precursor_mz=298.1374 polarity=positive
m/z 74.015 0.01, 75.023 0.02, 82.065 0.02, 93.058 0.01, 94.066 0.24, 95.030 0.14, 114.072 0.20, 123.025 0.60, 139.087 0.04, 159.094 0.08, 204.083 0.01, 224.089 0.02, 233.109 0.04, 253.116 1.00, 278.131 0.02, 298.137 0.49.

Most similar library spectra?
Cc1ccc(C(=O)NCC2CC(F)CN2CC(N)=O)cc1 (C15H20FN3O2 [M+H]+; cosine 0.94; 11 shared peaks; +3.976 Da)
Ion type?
[M+H]+
Identify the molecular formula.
C14H17F2N3O2
Which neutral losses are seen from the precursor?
CH3NO (formamide (or NH3 + CO)) to 253.116
Structure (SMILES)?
NC(=O)CN1CC(F)CC1CNC(=O)c1ccccc1F
MS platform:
Bruker timsTOF Pro 2
Collision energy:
stepped 20/40/60 eV
